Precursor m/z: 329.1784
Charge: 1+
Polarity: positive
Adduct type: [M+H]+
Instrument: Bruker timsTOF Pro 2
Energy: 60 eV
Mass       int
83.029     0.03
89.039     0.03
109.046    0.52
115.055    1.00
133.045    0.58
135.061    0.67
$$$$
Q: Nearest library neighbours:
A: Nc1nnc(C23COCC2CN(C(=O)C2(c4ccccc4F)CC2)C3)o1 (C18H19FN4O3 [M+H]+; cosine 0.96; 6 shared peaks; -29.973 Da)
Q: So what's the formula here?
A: C18H21FN4O
Q: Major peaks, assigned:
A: 135.061 C9H8F+; 133.045 C9H6F+; 109.046 C7H6F+
Q: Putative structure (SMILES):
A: C1CCC(Cn2cncn2)CN1C(=O)C1(c2ccc(F)cc2)CC1
